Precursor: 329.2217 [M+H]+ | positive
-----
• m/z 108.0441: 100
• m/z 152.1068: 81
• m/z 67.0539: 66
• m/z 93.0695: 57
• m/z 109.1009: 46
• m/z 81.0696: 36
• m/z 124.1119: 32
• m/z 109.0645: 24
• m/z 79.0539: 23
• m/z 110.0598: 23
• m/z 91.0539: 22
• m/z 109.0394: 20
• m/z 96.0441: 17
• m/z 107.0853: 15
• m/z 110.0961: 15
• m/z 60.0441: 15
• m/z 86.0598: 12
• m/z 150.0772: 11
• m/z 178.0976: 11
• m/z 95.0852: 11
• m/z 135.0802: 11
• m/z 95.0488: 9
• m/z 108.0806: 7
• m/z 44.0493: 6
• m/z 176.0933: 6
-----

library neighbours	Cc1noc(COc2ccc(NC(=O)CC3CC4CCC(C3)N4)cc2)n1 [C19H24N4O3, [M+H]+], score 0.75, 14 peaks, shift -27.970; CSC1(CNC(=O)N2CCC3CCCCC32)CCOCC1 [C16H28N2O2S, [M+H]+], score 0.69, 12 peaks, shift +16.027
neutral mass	328.2151
candidate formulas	C20H28N2O2 (-2.0 ppm), C11H30FN6O2P (-2.3 ppm), C13H25FN8O (+2.7 ppm); 10 CHNOPSFCl formulas within 5 ppm
formula	C20H28N2O2
precursor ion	C20H29N2O2+
smiles	O=C(CC1CC2CCC(C1)N2)Nc1ccc(OC2CCCC2)cc1
instrument	Orbitrap ID-X
collision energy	NCE 60
